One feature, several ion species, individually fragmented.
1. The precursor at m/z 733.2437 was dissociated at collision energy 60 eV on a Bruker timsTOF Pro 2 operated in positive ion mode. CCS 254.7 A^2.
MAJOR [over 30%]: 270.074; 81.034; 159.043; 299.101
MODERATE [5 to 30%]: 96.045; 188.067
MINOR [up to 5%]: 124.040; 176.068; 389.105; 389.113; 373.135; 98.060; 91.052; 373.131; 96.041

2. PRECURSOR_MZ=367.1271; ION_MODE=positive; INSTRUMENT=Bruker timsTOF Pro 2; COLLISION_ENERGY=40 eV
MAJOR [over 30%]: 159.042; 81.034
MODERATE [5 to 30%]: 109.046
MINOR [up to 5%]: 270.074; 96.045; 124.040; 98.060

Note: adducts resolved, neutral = 366.1182 from 733.2437 as [2M+H]+, 366.1198 from 367.1271 as [M+H]+.
FORMULA	C18H17F3N2O3
FRAGMENTS	from the [M+H]+ precursor, 270.074 C13H11F3NO2+; 159.042 C8H6F3+; 81.034 C5H5O+
SMILES	O=C(NC(c1ccccc1)C(F)(F)F)C1CC(=O)N(Cc2ccco2)C1
NAME	1-[(furan-2-yl)methyl]-5-oxo-N-(2,2,2-trifluoro-1-phenylethyl)pyrrolidine-3-carboxamide
